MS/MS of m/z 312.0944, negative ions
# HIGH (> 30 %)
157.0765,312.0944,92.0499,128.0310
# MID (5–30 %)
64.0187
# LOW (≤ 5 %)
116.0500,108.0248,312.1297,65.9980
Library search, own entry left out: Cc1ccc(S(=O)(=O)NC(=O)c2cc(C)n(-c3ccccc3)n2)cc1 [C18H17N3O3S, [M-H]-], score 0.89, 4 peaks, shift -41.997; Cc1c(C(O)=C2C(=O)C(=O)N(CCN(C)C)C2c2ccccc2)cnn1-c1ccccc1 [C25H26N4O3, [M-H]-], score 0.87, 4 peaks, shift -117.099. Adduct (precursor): [M-H]-. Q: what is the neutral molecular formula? C17H13F2N3O. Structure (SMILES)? Cc1c(C(=O)Nc2cc(F)cc(F)c2)cnn1-c1ccccc1. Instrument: Orbitrap ID-X. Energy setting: stepped or merged NCE 20/30/60.
